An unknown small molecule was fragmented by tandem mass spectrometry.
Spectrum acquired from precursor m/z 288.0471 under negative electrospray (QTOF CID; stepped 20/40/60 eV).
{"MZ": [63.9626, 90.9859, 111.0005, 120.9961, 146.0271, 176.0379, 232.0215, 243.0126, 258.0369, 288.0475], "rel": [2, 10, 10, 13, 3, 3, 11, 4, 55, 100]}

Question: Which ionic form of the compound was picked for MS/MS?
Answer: [M-H]-
Question: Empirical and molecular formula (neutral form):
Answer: C12H16ClNO3S
Question: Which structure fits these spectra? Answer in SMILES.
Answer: CC(C)(NS(=O)(=O)C1COC1)c1ccc(Cl)cc1
